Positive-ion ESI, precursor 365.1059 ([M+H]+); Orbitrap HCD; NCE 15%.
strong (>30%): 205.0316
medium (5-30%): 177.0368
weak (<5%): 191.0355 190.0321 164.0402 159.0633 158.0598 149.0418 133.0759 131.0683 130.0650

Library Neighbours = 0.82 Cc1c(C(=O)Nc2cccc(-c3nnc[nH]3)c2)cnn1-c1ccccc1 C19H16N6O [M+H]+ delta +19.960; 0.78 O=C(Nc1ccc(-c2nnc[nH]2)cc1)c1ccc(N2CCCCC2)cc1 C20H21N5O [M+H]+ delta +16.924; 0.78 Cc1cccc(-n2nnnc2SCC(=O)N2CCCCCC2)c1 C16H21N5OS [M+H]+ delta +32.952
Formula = C19H16N4O2S
Precursor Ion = C19H17N4O2S+
Smiles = Cc1ccc(-n2nnnc2SCc2cc(=O)oc3cc(C)ccc23)cc1
